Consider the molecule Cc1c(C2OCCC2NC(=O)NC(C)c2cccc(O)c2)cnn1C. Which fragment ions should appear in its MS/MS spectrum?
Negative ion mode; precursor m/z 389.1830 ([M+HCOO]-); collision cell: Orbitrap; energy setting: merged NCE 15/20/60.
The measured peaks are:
strong (over 30%): [343.1774; 136.0762]
medium (5 to 30%): [119.0497; 44.9977; 41.9981]
weak (up to 5%): [93.0341; 134.0606; 120.0449]
